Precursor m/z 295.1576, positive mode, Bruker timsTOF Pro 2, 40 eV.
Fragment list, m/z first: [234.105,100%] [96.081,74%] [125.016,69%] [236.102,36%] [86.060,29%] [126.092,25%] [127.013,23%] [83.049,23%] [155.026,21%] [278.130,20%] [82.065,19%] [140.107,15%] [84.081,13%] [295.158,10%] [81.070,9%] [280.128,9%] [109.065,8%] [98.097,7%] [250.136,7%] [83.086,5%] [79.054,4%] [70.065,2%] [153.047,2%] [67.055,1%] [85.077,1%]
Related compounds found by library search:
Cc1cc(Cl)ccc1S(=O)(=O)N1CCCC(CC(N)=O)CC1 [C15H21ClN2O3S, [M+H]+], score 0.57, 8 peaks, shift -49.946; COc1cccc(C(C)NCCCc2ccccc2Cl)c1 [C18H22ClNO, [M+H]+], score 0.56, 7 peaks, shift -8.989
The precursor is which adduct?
[M+H]+
Possible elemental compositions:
C16H23ClN2O (+1.5 ppm), C13H24ClFN2O2 (-2.4 ppm), C15H28Cl2O (-4.8 ppm), C14H27FOS2 (+5.4 ppm), C9H20ClFN8 (+6.7 ppm); 23 CHNOPSFCl formulas within 10 ppm
Which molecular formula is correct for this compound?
C16H23ClN2O
Please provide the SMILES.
NC(=O)CC1CCN(CCCc2ccc(Cl)cc2)CC1
Substance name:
2-{1-[3-(4-chlorophenyl)propyl]piperidin-4-yl}acetamide
